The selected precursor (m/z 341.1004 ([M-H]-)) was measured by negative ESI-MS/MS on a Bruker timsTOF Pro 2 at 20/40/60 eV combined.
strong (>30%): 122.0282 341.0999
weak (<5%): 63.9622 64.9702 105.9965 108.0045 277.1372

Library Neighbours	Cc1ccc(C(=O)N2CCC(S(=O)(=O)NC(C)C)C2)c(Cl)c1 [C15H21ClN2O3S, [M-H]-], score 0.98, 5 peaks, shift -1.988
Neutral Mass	342.1072
Candidate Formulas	C13H23ClO8 (-1.4 ppm), C15H22N2O3S2 (+1.4 ppm), C14H18F4O5 (-4.0 ppm), C15H17ClF2N4O (+5.2 ppm); 85 CHNOPSFCl formulas within 10 ppm
Formula	C15H22N2O3S2
Fragments	122.0282 C3H8NO2S-, 64.9702 HO2S-, 63.9622 O2S-
Groups	amide, sulfonamide, thioether, benzene ring, pyrrolidine
Smiles	CSc1ccc(C(=O)N2CCC(S(=O)(=O)NC(C)C)C2)cc1
